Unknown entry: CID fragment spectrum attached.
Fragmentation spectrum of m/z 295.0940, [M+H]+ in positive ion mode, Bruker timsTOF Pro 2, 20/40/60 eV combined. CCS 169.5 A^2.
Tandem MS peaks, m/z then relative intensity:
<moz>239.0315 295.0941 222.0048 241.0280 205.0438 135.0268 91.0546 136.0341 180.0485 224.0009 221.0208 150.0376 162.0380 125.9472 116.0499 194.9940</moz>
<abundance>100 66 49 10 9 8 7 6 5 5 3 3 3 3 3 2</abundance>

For [M+H]+ the neutral molecule weighs 295.0940 - 1.0073 = 294.0867.
Formula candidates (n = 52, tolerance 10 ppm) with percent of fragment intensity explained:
C14H18N2OS2 +2.3 ppm, 93%
C9H13F3N6S -2.5 ppm, 90%
C11H16F2N2O3S +6.0 ppm, 85%
C7H15FN8S2 +7.5 ppm, 89%
Tie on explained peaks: C14H18N2OS2 vs C9H13F3N6S. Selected C14H18N2OS2 at +2.3 ppm, RDBE 7.
Fragment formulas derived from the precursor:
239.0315 C10H11N2OS2+, loss of butene (C4H8)
222.0048 C10H8NOS2+, loss of C4H11N
221.0208 C10H9N2S2+, loss of C4H10O
205.0438 C10H9N2OS+, loss of C4H10S
Substructure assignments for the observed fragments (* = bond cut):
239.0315 *Sc1nc2sc3c(c2c(=O)[nH]1)CCCC3
205.0438 *c1nc2sc3c(c2c(=O)[nH]1)CCCC3
This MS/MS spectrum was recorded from CC(C)CSc1nc2sc3c(c2c(=O)[nH]1)CCCC3, which has the formula C14H18N2OS2.
